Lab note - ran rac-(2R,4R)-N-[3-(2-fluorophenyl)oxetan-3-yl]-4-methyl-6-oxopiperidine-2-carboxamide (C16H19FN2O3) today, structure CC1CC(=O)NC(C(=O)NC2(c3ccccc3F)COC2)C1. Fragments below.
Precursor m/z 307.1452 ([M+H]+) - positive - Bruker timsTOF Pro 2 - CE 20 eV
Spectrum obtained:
high, over 30%: 196.077 [C10H11FNO2+]; 307.146 [C16H20FN2O3+]. mid, 5 to 30%: 168.082 [C9H11FNO+]; 151.056 [C9H8FO+]; 112.076 [C6H10NO+]; 157.098 [C7H13N2O2+]; 150.072 [C9H9FN+]; 139.087 [C7H11N2O+]; 178.067 [C10H9FNO+]; 135.061 [C9H8F+]; 123.061 [C8H8F+]; 109.045 [C7H6F+]. low, up to 5%: 259.124 [C15H16FN2O+].
